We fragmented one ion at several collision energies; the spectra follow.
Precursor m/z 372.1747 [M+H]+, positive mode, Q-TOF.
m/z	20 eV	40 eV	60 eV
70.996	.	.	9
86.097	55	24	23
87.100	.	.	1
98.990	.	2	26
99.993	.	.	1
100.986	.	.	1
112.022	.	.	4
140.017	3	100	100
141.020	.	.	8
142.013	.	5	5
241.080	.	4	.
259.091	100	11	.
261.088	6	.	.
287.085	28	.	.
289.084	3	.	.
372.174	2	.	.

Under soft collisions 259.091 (C14H15N2OS+) leads; under hard collisions 140.017 (C6H6NOS+) leads.
Give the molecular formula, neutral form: C20H25N3O2S
Molecular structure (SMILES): Cc1nc(C(=O)NC(Cc2ccccc2)C(=O)N2CCCCC2)c(C)s1
